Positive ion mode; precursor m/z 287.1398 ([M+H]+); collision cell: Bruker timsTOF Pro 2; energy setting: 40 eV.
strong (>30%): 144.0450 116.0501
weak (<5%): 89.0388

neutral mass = 286.1317
formula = C16H18N2O3
fragments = 144.0450 C9H6NO+; 116.0501 C8H6N+
smiles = c1c[nH]c2c(C(=O)NC3(C(=O)OC)CCCC3)cccc12
name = methyl 1-(1H-indole-7-amido)cyclopentane-1-carboxylate
